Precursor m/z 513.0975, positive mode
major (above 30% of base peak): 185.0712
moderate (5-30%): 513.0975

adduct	[M+H]+
neutral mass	512.0897
candidate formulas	C20H23ClF2O11 (+1.0 ppm), C22H20ClF3N4O3S (+1.1 ppm), C14H25ClF4O13 (-3.4 ppm); 304 CHNOPSFCl formulas within 5 ppm
formula	C22H20ClF3N4O3S
fragments	185.0712 C11H9N2O+
groups	amide; sulfonamide; benzene ring; piperazine; pyrazole; trifluoromethyl; aryl chloride
smiles	Cc1ccnn1-c1ccc(C(=O)N2CCN(S(=O)(=O)c3ccc(Cl)c(C(F)(F)F)c3)CC2)cc1
name	Smurf1-IN-A01
instrument	Orbitrap ID-X
collision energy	NCE 20%
